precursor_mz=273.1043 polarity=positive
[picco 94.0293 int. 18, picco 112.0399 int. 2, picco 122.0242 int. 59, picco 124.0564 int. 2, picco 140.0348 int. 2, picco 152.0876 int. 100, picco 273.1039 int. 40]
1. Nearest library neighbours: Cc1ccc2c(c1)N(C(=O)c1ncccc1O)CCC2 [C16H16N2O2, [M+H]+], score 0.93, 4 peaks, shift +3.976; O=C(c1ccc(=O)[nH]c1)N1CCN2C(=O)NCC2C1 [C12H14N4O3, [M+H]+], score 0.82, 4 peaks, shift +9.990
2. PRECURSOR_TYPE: [M+H]+
3. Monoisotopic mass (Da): 272.0961
4. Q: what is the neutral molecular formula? C15H13FN2O2
5. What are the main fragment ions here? 152.0876 C9H11FN+, 122.0242 C6H4NO2+
6. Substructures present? amide, benzene ring, pyridine, aryl fluoride
7. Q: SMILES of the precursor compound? O=C(c1ncccc1O)N1CCCc2cc(F)ccc21
8. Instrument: Bruker timsTOF Pro 2
9. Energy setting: 20 eV
10. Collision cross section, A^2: 157.3
